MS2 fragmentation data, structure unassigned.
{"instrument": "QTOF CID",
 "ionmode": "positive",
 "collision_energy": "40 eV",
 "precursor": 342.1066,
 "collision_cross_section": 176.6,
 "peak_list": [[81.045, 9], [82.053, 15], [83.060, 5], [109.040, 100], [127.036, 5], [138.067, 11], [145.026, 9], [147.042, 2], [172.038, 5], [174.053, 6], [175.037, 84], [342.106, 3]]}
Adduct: [M+H]+
Neutral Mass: 341.0987
Fragments: 175.037 C8H6F3O+; 109.040 C5H5N2O+; 82.053 C4H6N2+
Formula: C15H14F3N3O3
Groups: ester; amide; methoxy; benzene ring; pyrazole; aryl fluoride
Smiles: COC(=O)C(c1cc(F)c(F)c(F)c1)N(C)C(=O)c1ccnn1C
